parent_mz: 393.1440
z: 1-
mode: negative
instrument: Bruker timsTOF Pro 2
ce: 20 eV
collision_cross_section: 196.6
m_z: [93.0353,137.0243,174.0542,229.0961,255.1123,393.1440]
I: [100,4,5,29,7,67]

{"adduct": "[M-H]-", "precursor_ion": "C20H20F3N2O3-", "formula": "C20H21F3N2O3", "smiles": "O=C(O)c1ccccc1OCCN1CCN(c2cccc(C(F)(F)F)c2)CC1"}
